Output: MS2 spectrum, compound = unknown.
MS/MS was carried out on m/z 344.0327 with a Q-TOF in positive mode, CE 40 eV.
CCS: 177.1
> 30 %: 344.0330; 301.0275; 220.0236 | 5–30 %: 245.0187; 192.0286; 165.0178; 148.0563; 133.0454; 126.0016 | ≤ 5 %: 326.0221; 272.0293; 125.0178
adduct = [M+H]+
neutral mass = 343.0249
precursor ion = C16H11FN3OS2+
fragments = 326.0221 C16H9FN3S2+, 245.0187 C12H6FN2OS+
neutral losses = H2O (water) to 326.0221
formula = C16H10FN3OS2
rdbe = 13
groups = benzene ring; thiophene; thiazole; pyrimidine; aryl fluoride
smiles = c12sc(-c3ccc(F)cc3)cc1nc(-c1nc(C)cs1)[nH]c2=O
name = 6-(4-fluorophenyl)-2-(4-methyl-1,3-thiazol-2-yl)-3H,4H-thieno[3,2-d]pyrimidin-4-one
